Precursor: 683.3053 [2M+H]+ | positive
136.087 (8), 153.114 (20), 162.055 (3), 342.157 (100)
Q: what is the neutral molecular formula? C17H19N5O3. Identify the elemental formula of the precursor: C34H39N10O6+. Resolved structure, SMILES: O=C(CN1C(=O)COc2ccccc21)NCCc1nnc2n1CCC2. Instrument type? Bruker timsTOF Pro 2. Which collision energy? 20/40/60 eV combined. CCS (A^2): 240.7.
